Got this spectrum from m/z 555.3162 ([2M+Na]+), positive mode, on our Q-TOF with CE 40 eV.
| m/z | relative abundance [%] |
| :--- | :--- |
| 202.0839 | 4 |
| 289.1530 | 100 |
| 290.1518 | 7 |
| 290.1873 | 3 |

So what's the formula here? C14H22N2O3. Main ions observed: 289.1530 C14H22N2NaO3+, 202.0839 C10H13NNaO2+. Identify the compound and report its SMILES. C(C(=O)N(C)C)C1(O)CCCN(Cc2ccco2)C1.
